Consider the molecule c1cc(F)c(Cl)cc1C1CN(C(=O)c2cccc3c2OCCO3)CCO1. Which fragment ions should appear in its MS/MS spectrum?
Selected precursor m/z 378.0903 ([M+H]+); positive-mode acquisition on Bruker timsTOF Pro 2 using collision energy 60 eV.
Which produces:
77.039:10.7,79.018:2.8,79.055:9.8,93.034:2.5,107.013:71.4,107.050:20.3,119.013:2.8,121.030:7.3,135.045:13.0,137.024:9.3,163.040:100.0,171.061:3.9,172.069:5.3,183.061:3.9,184.068:3.1,199.056:4.6,200.064:5.6,256.090:2.0
